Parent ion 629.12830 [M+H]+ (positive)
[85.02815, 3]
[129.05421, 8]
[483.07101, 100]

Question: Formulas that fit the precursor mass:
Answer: C33H24O13 (-1.1 ppm), C31H17F5N8S (-1.1 ppm), C18H31ClF5N2O12P (-2.1 ppm); 595 CHNOPSFCl formulas within 5 ppm
Question: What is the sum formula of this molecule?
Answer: C33H24O13
Question: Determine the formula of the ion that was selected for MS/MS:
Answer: C33H25O13+
Question: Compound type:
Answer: Phenylpropanoids and polyketides > Coumarins and derivatives > Coumarin glycosides
Question: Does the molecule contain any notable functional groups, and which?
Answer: phenol; alcohol; glycoside; benzene ring
Question: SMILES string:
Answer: CC1OC(Oc2ccc3ccc(=O)oc3c2-c2c(O)ccc3cc(Oc4ccc5ccc(=O)oc5c4)c(=O)oc23)C(O)C(O)C1O
Question: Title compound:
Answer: Edgeworoside A
Question: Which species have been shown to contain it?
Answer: Edgeworthia chrysantha
Question: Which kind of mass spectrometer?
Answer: Orbitrap ID-X
Question: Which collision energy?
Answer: 15% (normalized)
